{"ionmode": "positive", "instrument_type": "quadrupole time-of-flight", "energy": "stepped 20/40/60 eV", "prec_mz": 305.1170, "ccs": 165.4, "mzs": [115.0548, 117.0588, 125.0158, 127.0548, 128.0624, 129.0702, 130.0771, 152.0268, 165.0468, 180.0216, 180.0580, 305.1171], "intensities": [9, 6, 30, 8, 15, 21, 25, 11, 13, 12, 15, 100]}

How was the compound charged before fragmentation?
[M+H]+
What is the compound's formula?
C15H17ClN4O
SMILES:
CCn1nncc1C(=O)N1CCCC1c1ccccc1Cl
Can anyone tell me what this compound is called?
5-[2-(2-chlorophenyl)pyrrolidine-1-carbonyl]-1-ethyl-1H-1,2,3-triazole
